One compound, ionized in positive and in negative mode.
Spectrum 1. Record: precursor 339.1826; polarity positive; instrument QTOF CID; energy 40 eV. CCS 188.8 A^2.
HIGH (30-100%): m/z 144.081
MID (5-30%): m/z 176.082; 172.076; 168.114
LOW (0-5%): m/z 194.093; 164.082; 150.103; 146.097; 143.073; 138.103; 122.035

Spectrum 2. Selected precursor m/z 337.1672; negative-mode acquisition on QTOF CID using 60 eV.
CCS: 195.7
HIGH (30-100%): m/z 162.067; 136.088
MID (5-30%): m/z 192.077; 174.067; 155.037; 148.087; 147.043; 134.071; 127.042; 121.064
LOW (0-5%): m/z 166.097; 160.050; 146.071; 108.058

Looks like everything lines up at 338.1753 from 339.1826 as [M+H]+, 338.1745 from 337.1672 as [M-H]- neutral.
Formula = C19H22N4O2
Fragments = from the [M-H]- precursor, 192.077 C9H10N3O2-, 174.067 C9H8N3O-, 162.067 C8H8N3O-, 148.087 C8H10N3-, 136.088 C7H10N3-
Smiles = Cn1cc(CC(=O)Nc2cc(C3CCOCC3)[nH]n2)c2ccccc21
Name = 2-(1-methyl-1H-indol-3-yl)-N-[5-(oxan-4-yl)-1H-pyrazol-3-yl]acetamide
